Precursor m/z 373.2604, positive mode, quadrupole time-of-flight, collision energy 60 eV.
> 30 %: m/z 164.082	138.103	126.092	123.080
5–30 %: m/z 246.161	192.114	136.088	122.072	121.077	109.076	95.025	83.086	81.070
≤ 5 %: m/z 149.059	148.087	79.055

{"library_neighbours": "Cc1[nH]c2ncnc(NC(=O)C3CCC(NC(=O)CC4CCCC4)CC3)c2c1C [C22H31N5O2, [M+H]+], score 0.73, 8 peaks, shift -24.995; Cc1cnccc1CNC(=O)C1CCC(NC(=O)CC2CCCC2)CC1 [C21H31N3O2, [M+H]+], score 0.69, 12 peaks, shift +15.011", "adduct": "[M+H]+", "formula": "C21H32N4O2", "fragments": "164.082 C8H10N3O+; 138.103 C7H12N3+; 126.092 C7H12NO+; 123.080 C8H11O+; 122.072 C6H8N3+; 121.077 C7H9N2+; 83.086 C6H11+; 81.070 C6H9+", "smiles": "CC(C)c1ncc(NC(=O)C2CCC(NC(=O)CC3CCCC3)CC2)cn1"}
